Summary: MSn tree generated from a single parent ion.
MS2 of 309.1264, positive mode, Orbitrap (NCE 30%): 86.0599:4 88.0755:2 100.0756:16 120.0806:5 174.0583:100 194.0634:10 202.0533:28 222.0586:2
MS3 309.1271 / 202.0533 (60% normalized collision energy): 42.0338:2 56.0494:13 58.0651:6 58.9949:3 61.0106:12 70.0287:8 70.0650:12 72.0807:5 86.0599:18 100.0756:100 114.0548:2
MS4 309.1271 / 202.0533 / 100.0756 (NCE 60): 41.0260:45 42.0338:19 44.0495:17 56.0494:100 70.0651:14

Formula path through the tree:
C15H21N2O3S+, minus C7H9N gives C8H12NO3S+, minus C3H2O2S gives C5H10NO+
- What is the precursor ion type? [M+H]+
- What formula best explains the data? C15H20N2O3S
- Structure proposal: C1COCCN1C(=O)CSCC(=O)Nc1ccc(C)cc1
